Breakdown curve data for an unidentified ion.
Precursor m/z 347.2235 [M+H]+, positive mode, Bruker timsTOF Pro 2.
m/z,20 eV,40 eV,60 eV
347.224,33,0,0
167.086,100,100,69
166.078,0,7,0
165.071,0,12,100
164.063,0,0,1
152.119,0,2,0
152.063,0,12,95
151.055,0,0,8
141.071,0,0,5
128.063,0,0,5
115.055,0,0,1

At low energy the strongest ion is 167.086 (C13H11+), but at high energy 165.071 (C13H9+) outgrows it.
FRAGMENTS: 167.086 C13H11+, 165.071 C13H9+
FORMULA: C22H26N4
NAME: (diphenylmethyl)(2-{5H,6H,7H,8H,9H-[1,2,4]triazolo[4,3-a]azepin-3-yl}ethyl)amine
SMILES: c1ccc(C(NCCc2nnc3n2CCCCC3)c2ccccc2)cc1
